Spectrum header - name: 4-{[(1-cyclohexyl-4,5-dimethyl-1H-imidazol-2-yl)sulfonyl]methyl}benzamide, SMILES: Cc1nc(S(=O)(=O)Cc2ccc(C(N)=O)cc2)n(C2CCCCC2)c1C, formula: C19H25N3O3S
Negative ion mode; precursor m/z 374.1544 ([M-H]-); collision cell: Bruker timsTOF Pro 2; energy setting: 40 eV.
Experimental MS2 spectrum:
质荷比 相对强度 归属
110.048 627
120.044 684 C7H6NO-
134.060 1000 C8H8NO-
148.040 719
158.014 350 C5H6N2O2S-
227.104 434
374.154 453 C19H24N3O3S-
